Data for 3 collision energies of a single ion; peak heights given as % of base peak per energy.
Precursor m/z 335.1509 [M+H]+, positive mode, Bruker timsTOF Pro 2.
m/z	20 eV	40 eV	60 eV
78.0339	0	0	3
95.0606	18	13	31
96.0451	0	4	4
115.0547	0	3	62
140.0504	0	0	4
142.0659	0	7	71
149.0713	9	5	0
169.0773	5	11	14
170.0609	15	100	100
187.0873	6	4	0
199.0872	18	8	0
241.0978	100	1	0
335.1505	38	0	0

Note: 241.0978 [C14H13N2O2+] is the top peak at low CE, replaced by 170.0609 [C11H8NO+] once the energy is high.
MS2 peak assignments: 241.0978 C14H13N2O2+; 199.0872 C12H11N2O+; 170.0609 C11H8NO+; 169.0773 C11H9N2+; 142.0659 C10H8N+; 95.0606 C5H7N2+. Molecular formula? C19H18N4O2. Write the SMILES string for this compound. Cc1ccc2cccc(C(=O)NCCC(=O)Nc3ccncc3)c2n1.
